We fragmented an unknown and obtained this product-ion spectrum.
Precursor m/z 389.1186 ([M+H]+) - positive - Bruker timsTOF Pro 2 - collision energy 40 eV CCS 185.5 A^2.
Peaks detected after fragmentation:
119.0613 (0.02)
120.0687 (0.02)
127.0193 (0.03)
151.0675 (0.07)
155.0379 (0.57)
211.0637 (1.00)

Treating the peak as [M+H]+ leaves a neutral of 389.1186 - 1.0073 = 388.1113 Da.
Accurate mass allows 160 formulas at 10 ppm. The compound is C19H18ClFN4O2 (+2.8 ppm, 12 rings plus double bonds).
Explaining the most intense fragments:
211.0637 C10H12ClN2O+, loss of C9H7FN2O
151.0675 C8H8FN2+, loss of C11H11ClN2O2
Structural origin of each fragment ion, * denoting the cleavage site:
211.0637 *CNc1cc(NC(=O)CC)ccc1Cl
Confirmed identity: N-[4-chloro-3-({[3-(3-fluoro-4-methylphenyl)-1,2,4-oxadiazol-5-yl]methyl}amino)phenyl]propanamide, C19H18ClFN4O2, CCC(=O)Nc1ccc(Cl)c(NCc2nc(-c3ccc(C)c(F)c3)no2)c1
